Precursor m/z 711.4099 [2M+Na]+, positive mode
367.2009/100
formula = C20H28N2O3
instrument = Bruker timsTOF Pro 2
collision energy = 40 eV
ccs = 255.9
